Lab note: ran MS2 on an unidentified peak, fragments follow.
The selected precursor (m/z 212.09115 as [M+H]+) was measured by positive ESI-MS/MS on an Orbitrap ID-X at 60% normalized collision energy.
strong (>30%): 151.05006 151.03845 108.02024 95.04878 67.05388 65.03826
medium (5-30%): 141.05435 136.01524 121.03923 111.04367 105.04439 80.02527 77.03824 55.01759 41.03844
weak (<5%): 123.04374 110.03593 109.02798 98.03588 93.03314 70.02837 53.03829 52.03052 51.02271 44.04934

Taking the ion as [M+H]+, the neutral mass is 212.09115 - 1.0073 = 211.0839 Da.
Formula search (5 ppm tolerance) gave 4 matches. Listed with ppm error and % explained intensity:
C8H15F2NOS -1.7 ppm, 43%
C10H13NO4 -2.8 ppm, 80%
C11H14FNS +3.7 ppm, 22%
m/z 108.02024 fits C6H4O2+ from C10H13NO4 but has no sub-formula in C8H15F2NOS.
Fragment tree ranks C10H13NO4 first (-2.8 ppm, RDBE 5).
Identify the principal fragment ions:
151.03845 C8H7O3+, loss of C2H7NO
136.01524 C7H4O3+, loss of C3H10NO
111.04367 C6H7O2+, loss of C4H7NO2
108.02024 C6H4O2+, loss of C4H10NO2
95.04878 C6H7O+, loss of C4H7NO3
77.03824 C6H5+, loss of C4H9NO4; phenyl
67.05388 C5H7+, loss of C5H7NO4
65.03826 C5H5+, loss of C5H9NO4
55.01759 C3H3O+, loss of C7H11NO3
Putative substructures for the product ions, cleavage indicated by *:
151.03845 *C(=O)c1ccc(O)c(OC)c1
136.01524 *Oc1cc(C(*)=O)ccc1O
111.04367 *Oc1cc(*)ccc1O
108.02024 *Oc1cc(*)ccc1O
Hit: Bryonamide B, C10H13NO4, COc1cc(C(=O)NCCO)ccc1O
Class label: Benzenoids / Phenols
